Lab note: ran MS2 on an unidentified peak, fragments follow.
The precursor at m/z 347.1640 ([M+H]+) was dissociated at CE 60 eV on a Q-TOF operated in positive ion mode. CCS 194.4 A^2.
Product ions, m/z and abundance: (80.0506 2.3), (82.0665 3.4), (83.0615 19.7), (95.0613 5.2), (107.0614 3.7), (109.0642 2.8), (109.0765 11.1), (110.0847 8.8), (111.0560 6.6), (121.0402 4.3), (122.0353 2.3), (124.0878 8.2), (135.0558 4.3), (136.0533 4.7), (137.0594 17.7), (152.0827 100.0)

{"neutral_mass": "346.1560", "precursor_ion": "C18H24ClN4O+", "fragments": "152.0827 C7H10N3O+; 135.0558 C7H7N2O+; 124.0878 C6H10N3+; 111.0560 C5H7N2O+; 110.0847 C6H10N2+; 109.0765 C6H9N2+; 95.0613 C5H7N2+; 83.0615 C4H7N2+", "formula": "C18H23ClN4O", "rdbe": "9", "groups": "urea; benzene ring; piperidine; pyrazole; aryl chloride", "smiles": "Cc1nn(C)c(C)c1NC(=O)N1CCC(c2cccc(Cl)c2)CC1"}
